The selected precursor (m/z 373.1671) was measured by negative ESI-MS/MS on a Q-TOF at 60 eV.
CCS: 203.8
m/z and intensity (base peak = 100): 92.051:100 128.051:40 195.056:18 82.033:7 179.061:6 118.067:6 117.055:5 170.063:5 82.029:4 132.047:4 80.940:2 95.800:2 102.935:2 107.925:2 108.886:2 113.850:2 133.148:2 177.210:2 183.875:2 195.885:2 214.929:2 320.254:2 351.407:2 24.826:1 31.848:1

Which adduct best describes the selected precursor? [M-H]-
Formula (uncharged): C22H22N4O2
Best-matching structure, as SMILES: O=C(CN1CCN(C(=O)c2ccc3ncccc3c2)CC1)Nc1ccccc1
